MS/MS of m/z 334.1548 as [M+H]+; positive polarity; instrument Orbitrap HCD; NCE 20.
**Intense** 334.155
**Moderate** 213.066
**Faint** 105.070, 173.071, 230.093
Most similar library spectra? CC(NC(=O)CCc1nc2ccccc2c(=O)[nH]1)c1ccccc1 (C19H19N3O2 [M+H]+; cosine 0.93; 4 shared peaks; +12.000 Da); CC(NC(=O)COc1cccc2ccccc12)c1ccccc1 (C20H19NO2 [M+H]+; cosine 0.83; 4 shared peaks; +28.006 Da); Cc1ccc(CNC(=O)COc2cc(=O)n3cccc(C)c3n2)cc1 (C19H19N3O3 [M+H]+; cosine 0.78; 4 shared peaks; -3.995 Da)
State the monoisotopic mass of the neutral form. 333.1477
Write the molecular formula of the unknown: C20H19N3O2
MS2 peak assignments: 213.066 C12H9N2O2+, 173.071 C10H9N2O+
Fragment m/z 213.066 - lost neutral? C8H11N
Can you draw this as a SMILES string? CC(NC(=O)Cn1cnc(-c2ccccc2)cc1=O)c1ccccc1
